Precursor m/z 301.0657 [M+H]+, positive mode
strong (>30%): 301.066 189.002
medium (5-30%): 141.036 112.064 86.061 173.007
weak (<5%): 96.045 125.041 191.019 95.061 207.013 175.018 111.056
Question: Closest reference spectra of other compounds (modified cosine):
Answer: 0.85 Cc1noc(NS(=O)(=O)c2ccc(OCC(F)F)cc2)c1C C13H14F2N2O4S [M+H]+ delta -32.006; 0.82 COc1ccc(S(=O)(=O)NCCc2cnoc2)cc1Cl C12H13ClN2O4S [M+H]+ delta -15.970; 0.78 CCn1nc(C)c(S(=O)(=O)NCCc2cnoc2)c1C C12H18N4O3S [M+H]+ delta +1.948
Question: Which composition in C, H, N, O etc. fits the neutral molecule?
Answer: C12H13FN2O4S
Question: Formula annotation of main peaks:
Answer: 189.002 C7H6FO3S+; 173.007 C7H6FO2S+; 112.064 C5H8N2O+
Question: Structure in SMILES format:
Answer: COc1ccc(S(=O)(=O)Nc2onc(C)c2C)c(F)c1
Question: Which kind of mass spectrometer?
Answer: Bruker timsTOF Pro 2
Question: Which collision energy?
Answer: 20 eV
Question: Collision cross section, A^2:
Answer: 166.0
